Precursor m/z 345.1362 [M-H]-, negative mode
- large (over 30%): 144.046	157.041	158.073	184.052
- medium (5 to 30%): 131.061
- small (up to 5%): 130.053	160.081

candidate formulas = C9H23FN6O5S (0.0 ppm), C20H18N4O2 (+1.4 ppm), C12H22N6O4S (+3.3 ppm), C18H23N2O3P (-3.3 ppm), C19H22O6 (+5.3 ppm); 72 CHNOPSFCl formulas within 10 ppm
formula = C20H18N4O2
fragments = 184.052 C10H6N3O-, 158.073 C9H8N3-, 157.041 C9H5N2O-, 144.046 C9H6NO-
smiles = COc1cccc2[nH]cc(CC(=O)Nc3cccc(-c4cn[nH]c4)c3)c12
instrument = Bruker timsTOF Pro 2
collision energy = 60 eV
ccs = 184.8
